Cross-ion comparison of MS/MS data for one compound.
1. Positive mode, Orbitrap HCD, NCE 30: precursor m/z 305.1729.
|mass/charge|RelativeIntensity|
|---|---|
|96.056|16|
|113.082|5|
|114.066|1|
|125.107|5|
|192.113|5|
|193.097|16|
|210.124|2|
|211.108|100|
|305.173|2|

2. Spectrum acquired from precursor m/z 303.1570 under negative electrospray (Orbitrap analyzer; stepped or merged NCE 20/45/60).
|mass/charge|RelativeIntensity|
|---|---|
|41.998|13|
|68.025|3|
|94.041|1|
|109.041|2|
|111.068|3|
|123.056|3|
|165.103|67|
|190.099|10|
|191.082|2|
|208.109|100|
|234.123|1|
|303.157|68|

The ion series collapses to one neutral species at 304.1656 from 305.1729 as [M+H]+; 304.1643 from 303.1570 as [M-H]-.
1. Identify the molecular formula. C14H20N6O2
2. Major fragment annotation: from the [M-H]- precursor, 208.109 C10H14N3O2-, 190.099 C10H12N3O-, 165.103 C9H13N2O-, 111.068 C4H7N4-, 41.998 CNO-
3. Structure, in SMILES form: Cc1nc(C(C)(C)C)[nH]c(=O)c1C(=O)NC(C)c1ncn[nH]1
